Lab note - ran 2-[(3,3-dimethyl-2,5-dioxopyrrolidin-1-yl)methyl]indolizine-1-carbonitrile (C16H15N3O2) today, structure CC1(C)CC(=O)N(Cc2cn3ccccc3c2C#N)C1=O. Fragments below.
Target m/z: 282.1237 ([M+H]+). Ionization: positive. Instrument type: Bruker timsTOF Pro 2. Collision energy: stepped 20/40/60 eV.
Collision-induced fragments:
```
155.0611=999 "C10H7N2+"
282.1241=137 "C16H16N3O2+"
128.0500=120 "C9H6N+"
101.0391=58 "C8H5+"
78.0349=39 "C5H4N+"
129.0474=34
140.0712=25 "C7H10NO2+"
102.0357=24
77.0394=21
```
CCS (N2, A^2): 167.4
